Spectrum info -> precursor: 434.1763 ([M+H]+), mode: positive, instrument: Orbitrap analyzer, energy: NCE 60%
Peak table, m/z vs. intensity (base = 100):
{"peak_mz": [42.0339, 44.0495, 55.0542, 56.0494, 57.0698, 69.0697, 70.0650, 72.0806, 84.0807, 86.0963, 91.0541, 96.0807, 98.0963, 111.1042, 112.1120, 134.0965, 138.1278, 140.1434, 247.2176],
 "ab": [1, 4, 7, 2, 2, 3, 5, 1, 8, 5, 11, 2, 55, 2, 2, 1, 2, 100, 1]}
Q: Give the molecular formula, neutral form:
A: C23H29Cl2N3O
Q: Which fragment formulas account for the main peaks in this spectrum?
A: 140.1434 C9H18N+, 98.0963 C6H12N+, 91.0541 C7H7+, 86.0963 C5H12N+, 84.0807 C5H10N+, 70.0650 C4H8N+, 55.0542 C4H7+, 44.0495 C2H6N+
Q: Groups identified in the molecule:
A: tertiary amine, urea, benzene ring, piperidine, aryl chloride
Q: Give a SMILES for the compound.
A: CCCCN1CCC(N(Cc2ccccc2)C(=O)Nc2ccc(Cl)c(Cl)c2)CC1
Q: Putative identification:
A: NAcM-OPT
